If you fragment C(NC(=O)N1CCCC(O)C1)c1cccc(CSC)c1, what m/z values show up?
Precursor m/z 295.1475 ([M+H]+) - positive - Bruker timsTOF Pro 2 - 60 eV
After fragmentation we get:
peak_mz	Relative
67.0426	0.065
67.0547	0.024
77.0392	0.431
78.0473	0.073
79.0548	0.331
80.0503	0.105
82.0660	0.362
84.0815	0.565
91.0541	0.109
100.0767	0.086
103.0548	0.364
104.0616	0.212
105.0706	1.000
117.0572	0.021
118.0658	0.054
120.0809	0.035
128.0637	0.029
141.0721	0.022
146.0605	0.042
CCS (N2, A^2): 163.4
